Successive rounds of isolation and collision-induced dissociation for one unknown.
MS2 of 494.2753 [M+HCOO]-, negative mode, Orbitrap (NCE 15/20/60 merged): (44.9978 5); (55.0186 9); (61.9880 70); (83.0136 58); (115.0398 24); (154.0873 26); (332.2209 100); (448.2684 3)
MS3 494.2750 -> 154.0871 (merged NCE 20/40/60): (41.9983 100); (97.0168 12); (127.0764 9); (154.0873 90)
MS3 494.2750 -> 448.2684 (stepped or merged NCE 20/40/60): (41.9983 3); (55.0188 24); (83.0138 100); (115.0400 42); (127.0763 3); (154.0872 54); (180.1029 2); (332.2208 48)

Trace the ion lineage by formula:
C26H40NO8- -(C18H28O6)-> C8H12NO2-
C26H40NO8- -(CH2O2)-> C25H38NO6-
FORMULA: C25H39NO6
SMILES: COC(=O)C=CC(O)C(O)CCC(C)=CC1C=C(C)C(C)C2C(CC(C)C)NC(=O)C12O
NAME: Amiaspochalasin I
MAIN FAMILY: Trichocomaceae
